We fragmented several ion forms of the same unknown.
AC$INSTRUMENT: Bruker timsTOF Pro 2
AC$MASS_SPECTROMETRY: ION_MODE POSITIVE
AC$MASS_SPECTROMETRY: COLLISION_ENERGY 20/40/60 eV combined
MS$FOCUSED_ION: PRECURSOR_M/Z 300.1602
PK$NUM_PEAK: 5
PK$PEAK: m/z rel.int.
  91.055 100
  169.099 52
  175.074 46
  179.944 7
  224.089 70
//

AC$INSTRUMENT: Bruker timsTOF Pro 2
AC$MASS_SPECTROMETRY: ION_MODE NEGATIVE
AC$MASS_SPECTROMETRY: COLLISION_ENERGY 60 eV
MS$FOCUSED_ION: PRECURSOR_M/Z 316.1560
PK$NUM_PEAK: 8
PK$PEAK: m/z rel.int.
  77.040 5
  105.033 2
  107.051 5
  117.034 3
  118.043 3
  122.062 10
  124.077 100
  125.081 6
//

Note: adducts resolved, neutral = 317.1635 from 300.1602 as [M+H-H2O]+; 317.1633 from 316.1560 as [M-H]-.
Q: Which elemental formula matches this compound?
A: C18H23NO4
Q: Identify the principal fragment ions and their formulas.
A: from the [M+H-H2O]+ precursor, 175.074 C11H11O2+; 91.055 C7H7+
Q: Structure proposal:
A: COc1ccccc1CC(CNC(=O)C1C2CCCC21)C(=O)O
Q: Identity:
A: 3-({bicyclo[3.1.0]hexan-6-yl}formamido)-2-[(2-methoxyphenyl)methyl]propanoic acid
